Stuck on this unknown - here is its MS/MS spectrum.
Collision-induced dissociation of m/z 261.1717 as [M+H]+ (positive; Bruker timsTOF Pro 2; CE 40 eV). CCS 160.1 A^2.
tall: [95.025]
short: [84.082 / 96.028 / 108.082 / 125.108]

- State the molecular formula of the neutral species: C14H20N4O
- Which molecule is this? N-(2-cyanoethyl)-N-(cyclopropylmethyl)-1-(propan-2-yl)-1H-pyrazole-5-carboxamide
- Tentative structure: CC(C)n1nccc1C(=O)N(CCC#N)CC1CC1
